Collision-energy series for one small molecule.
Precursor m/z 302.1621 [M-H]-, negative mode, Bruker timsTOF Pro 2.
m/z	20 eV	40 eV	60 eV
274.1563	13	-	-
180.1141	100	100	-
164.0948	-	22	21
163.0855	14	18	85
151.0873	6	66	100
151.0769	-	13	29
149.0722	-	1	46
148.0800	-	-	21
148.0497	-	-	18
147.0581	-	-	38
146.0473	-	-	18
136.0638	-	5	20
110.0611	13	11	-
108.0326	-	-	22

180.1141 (C9H14N3O-) rules the low-energy spectrum, and 151.0873 (C8H11N2O-) rules the high-energy one.
{"fragments": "274.1563 C15H20N3O2-, 180.1141 C9H14N3O-, 151.0873 C8H11N2O-, 149.0722 C8H9N2O-, 148.0497 C7H6N3O-, 147.0581 C8H7N2O-, 110.0611 C6H8NO-", "formula": "C15H21N5O2", "smiles": "CCc1n[nH]c(=O)c(CNC(=O)C2CCC3(C2)N=N3)c1CC"}
